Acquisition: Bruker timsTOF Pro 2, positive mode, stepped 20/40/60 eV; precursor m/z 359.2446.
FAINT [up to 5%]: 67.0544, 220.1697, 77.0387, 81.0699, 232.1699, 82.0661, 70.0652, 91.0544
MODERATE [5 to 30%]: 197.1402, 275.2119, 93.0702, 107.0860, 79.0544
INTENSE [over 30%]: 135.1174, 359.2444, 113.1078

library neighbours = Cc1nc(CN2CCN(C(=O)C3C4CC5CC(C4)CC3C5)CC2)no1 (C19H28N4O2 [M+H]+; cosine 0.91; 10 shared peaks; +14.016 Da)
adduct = [M+H]+
candidate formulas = C20H30N4O2 (+1.2 ppm), C17H31FN4O3 (-1.9 ppm), C12H31FN6O5 (+9.3 ppm); 25 CHNOPSFCl formulas within 10 ppm
formula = C20H30N4O2
fragments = 275.2119 C17H27N2O+; 197.1402 C9H17N4O+; 135.1174 C10H15+; 113.1078 C6H13N2+; 107.0860 C8H11+; 93.0702 C7H9+; 79.0544 C6H7+; 67.0544 C5H7+
smiles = Cc1nc(CN2CCCN(C(=O)C3C4CC5CC(C4)CC3C5)CC2)no1
